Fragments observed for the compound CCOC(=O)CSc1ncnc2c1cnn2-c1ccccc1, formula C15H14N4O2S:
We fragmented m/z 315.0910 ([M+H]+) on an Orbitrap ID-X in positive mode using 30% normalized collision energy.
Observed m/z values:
241.0540 999 C12H9N4S+
269.0490 907 C13H9N4OS+
287.0596 206 C13H11N4O2S+
315.0907 165 C15H15N4O2S+
243.0697 64 C12H11N4S+
210.0898 32
